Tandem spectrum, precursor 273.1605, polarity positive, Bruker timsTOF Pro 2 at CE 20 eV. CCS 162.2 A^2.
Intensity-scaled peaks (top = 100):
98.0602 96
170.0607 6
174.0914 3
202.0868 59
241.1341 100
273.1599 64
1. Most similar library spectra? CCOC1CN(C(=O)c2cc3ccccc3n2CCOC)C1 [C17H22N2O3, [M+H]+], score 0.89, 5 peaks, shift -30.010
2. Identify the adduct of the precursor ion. [M+H]+
3. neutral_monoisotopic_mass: 272.1525
4. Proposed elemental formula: C16H20N2O2
5. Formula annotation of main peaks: 241.1341 C15H17N2O+; 202.0868 C12H12NO2+; 174.0914 C11H12NO+; 170.0607 C11H8NO+; 98.0602 C5H8NO+
6. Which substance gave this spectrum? 1-(2-methoxyethyl)-2-(pyrrolidine-1-carbonyl)-1H-indole
7. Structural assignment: COCCn1c(C(=O)N2CCCC2)cc2ccccc21
